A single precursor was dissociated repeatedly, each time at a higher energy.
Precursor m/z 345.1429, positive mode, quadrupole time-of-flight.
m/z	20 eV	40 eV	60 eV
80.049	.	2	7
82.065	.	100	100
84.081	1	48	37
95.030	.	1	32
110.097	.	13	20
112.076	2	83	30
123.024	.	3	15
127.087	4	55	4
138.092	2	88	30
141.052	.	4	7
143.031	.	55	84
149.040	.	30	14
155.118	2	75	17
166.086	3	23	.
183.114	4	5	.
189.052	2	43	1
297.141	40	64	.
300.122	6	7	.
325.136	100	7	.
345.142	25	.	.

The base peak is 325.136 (C16H19F2N2O3+) when the collision energy is low and 82.065 (C5H8N+) when it is high.
- Give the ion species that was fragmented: [M+H]+
- Which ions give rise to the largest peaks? 325.136 C16H19F2N2O3+; 297.141 C15H19F2N2O2+; 189.052 C9H8F3O+; 166.086 C9H12NO2+; 155.118 C8H15N2O+; 149.040 C9H6FO+; 143.031 C7H5F2O+; 127.087 C6H11N2O+
- State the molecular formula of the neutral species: C16H19F3N2O3
- Annotated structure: CC(Oc1ccccc1C(F)(F)F)C(=O)N1CCC(C(N)=O)CC1
- Chemical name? 1-{2-[2-(trifluoromethyl)phenoxy]propanoyl}piperidine-4-carboxamide
